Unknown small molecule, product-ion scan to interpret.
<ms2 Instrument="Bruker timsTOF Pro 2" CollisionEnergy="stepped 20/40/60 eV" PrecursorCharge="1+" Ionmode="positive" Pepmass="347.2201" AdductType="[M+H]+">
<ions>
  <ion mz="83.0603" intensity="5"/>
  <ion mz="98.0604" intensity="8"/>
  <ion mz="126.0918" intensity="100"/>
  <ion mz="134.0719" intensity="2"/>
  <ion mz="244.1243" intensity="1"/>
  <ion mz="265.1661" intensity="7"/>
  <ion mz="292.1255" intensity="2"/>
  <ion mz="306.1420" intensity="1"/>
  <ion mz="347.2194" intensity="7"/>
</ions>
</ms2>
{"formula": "C17H26N6O2", "rdbe": "8", "smiles": "CCN1CCOC(CNC(=O)Cc2cnn(C)c2)C1c1nccn1C", "name": "N-{[(2S,3S)-4-ethyl-3-(1-methyl-1H-imidazol-2-yl)morpholin-2-yl]methyl}-2-(1-methyl-1H-pyrazol-4-yl)acetamide"}
